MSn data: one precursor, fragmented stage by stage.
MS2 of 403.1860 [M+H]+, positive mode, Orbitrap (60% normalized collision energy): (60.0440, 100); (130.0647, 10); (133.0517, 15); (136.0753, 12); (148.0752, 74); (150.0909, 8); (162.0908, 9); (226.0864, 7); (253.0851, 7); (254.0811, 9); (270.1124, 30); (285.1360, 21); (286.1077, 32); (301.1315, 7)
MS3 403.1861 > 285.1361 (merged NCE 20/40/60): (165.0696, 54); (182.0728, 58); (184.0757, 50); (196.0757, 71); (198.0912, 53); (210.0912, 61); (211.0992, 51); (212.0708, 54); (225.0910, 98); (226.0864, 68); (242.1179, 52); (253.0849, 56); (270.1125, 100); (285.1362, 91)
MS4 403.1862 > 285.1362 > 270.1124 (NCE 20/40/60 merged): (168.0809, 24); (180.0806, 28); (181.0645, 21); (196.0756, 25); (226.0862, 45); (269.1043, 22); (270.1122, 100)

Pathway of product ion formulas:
C21H27N2O6+ -(C4H8NO3)-> C17H19NO3+ -(CH3)-> C16H16NO3+
- Molecular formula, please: C21H26N2O6
- SMILES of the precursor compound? COc1ccc(C=Cc2cc(OC)c(OC)c(OC)c2)cc1NC(=O)C(N)CO
- What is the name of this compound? Ombrabulin
